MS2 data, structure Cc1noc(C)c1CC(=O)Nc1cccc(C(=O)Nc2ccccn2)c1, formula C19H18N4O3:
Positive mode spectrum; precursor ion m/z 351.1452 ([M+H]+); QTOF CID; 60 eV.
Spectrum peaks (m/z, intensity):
110.0610   999 C6H8NO+,
78.0350   356 C5H4N+,
118.0658   326 C8H8N+,
90.0350   194 C6H4N+,
117.0586   180 C8H7N+,
92.0505   176 C6H6N+,
159.0926   150,
132.0809   127,
115.0553   126,
146.0612   116 C9H8NO+,
91.0552   115,
160.0769   112
